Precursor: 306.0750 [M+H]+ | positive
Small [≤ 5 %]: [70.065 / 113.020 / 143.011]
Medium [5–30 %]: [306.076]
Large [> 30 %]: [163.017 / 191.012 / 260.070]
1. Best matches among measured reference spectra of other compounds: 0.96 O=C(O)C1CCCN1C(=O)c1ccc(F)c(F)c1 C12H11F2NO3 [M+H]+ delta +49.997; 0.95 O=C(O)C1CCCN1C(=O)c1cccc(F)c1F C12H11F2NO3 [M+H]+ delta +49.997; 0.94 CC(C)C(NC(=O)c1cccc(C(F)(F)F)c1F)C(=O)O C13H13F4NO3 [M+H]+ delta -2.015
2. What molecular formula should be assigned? C13H11F4NO3
3. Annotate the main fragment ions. 260.070 C12H10F4NO+, 163.017 C7H3F4+, 70.065 C4H8N+
4. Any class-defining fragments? 70.065 = pyrrolinium (proline/pyrrolidine immonium)
5. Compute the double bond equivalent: 7
6. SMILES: O=C(O)C1CCCN1C(=O)c1cc(F)cc(C(F)(F)F)c1
7. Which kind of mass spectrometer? Bruker timsTOF Pro 2
8. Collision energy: 20/40/60 eV combined
9. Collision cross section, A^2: 162.5
